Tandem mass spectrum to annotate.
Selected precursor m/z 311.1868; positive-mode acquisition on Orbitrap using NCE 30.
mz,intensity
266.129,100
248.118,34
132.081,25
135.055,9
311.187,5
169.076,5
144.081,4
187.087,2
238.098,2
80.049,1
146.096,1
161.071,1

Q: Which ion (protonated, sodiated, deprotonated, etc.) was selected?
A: [M+H]+
Q: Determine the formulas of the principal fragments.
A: 266.129 C16H16N3O+, 248.118 C16H14N3+, 169.076 C11H9N2+, 135.055 C7H7N2O+, 132.081 C9H10N+
Q: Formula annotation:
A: C18H22N4O
Q: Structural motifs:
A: amide; aniline nitrogen; pyridine; piperidine
Q: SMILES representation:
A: CN(C)C(=O)c1cccnc1N1CCC(c2ccccn2)CC1
